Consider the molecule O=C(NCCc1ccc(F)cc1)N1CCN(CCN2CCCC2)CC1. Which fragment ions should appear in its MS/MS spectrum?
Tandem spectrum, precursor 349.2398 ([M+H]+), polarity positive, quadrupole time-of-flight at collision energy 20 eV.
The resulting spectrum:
98.0966 211 C6H12N+
113.1075 123 C6H13N2+
184.1815 999 C10H22N3+
278.1667 218 C15H21FN3O+
349.2400 985 C19H30FN4O+
CCS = 176.8
